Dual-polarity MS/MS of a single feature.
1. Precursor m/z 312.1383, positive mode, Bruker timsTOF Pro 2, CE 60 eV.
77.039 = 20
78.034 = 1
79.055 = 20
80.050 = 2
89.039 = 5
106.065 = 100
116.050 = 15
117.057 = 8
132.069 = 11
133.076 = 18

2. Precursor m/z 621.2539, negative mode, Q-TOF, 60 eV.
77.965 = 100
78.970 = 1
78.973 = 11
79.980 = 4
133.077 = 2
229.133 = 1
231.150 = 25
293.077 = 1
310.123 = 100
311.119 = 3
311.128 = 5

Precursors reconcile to 311.1310 from 312.1383 as [M+H]+, 311.1306 from 621.2539 as [2M-H]-.
Formula	C14H21N3O3S
Fragments	from the [M+H]+ precursor, 133.076 C8H9N2+; 116.050 C8H6N+; 106.065 C7H8N+; 79.055 C6H7+; 77.039 C6H5+
Smiles	CCC(CC)C(=O)Nc1ccc2c(c1)N(S(N)(=O)=O)CC2
